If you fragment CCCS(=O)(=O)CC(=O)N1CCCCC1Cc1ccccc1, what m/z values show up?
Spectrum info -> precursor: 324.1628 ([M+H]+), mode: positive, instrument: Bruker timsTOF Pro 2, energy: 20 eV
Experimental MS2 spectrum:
peaks <- data.frame(x = c(81.0699, 91.0546, 117.0704, 131.0862, 159.1174, 166.0538, 176.1440, 178.0538, 324.1639),
  I = c(3, 13, 22, 6, 25, 29, 11, 10, 100),
  annotation = c("C6H9+", "C7H7+", "C9H9+", "C10H11+", "C12H15+", "C5H12NO3S+", "C12H18N+", "C6H12NO3S+", "C17H26NO3S+"))
Collision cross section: 170.8
